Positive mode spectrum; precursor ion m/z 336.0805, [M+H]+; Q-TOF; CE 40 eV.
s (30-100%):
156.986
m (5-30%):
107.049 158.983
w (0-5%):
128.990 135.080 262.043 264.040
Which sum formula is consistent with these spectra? C17H15ClFNO3
Suggested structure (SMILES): Clc1ccc(C(=O)Nc2ccc(CC(C)C(=O)O)cc2)c(F)c1
Name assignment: 3-[4-(4-chloro-2-fluorobenzamido)phenyl]-2-methylpropanoic acid
